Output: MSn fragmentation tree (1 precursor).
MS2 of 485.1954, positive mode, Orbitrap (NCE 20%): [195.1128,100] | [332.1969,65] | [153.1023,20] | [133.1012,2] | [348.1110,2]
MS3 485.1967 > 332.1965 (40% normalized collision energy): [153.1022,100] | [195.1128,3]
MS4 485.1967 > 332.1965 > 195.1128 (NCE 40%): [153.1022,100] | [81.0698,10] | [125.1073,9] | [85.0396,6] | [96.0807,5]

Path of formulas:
C25H30ClN4O4+ -(C7H4ClNO)-> C18H26N3O3+ -(C8H11NO)-> C10H15N2O2+
1. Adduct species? [M+H]+
2. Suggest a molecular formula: C25H29ClN4O4
3. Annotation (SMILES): CCOc1ccc(NC(=O)CC2C(=O)NC3CCCCC3N2C(=O)Nc2cccc(Cl)c2)cc1
